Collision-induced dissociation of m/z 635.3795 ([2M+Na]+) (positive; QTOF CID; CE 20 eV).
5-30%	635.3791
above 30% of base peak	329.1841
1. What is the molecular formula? C17H26N2O3
2. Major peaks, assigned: 329.1841 C17H26N2NaO3+
